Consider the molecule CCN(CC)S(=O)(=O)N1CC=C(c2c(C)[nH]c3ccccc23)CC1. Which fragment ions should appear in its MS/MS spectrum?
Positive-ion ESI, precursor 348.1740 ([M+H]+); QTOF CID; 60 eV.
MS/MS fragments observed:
{127.0357 Th / 27, 128.0629 Th / 20, 129.0696 Th / 28, 130.0659 Th / 35 C9H8N+, 131.0727 Th / 21 C9H9N+, 144.0807 Th / 37, 154.0659 Th / 45 C11H8N+, 155.0732 Th / 43 C11H9N+, 156.0807 Th / 35 C11H10N+, 167.0738 Th / 100 C12H9N+, 168.0804 Th / 90, 169.0854 Th / 50, 180.0804 Th / 26, 181.0861 Th / 27, 182.0943 Th / 59, 195.0922 Th / 19 C13H11N2+}
